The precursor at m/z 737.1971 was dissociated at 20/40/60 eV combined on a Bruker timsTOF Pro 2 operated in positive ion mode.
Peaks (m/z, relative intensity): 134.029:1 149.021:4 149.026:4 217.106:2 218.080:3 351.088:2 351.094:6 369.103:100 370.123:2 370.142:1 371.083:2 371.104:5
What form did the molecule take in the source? [2M+H]+
Candidate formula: C18H16N4O3S
Report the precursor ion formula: C36H33N8O6S2+
How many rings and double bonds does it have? 13
What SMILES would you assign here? O=C(O)c1cccc(C(=O)N2CCN(c3ncnc4sccc34)CC2)c1
